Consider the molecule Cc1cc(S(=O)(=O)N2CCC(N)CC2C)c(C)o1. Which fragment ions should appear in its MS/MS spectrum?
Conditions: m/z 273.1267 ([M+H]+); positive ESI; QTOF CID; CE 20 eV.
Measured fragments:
Product m/z  norm. int.
98.097       3
111.045      6
159.012      66
188.038      27
192.139      5
202.054      16
256.101      100
273.128      13
